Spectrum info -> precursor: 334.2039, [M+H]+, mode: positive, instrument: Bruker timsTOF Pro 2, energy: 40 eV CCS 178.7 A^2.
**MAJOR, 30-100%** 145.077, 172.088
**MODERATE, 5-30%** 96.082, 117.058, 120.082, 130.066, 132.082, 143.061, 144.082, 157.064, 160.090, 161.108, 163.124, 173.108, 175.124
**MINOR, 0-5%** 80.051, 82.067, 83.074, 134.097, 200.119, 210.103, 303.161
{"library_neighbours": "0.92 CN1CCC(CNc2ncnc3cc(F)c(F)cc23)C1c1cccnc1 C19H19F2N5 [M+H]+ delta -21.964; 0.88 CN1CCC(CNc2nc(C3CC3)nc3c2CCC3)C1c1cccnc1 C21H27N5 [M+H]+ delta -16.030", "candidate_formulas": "C19H28ClN3 (-1.7 ppm), C17H32FNS2 (+1.8 ppm), C20H23N5 (+3.8 ppm), C17H27N5S (-6.3 ppm), C14H28FN5OS (-9.7 ppm); 19 CHNOPSFCl formulas within 10 ppm", "formula": "C20H23N5", "groups": "tertiary amine, benzene ring, pyridine, pyrrolidine, pyrimidine", "smiles": "Cc1cccc2c(NCC3CCN(C)C3c3cccnc3)ncnc12"}
